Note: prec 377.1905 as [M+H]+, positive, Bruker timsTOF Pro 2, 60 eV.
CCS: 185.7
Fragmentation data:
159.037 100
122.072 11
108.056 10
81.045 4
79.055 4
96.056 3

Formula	C18H22F2N6O
Smiles	Cn1nc(C(=O)N2CCC3(CCCN(c4ncccn4)C3)C2)cc1C(F)F
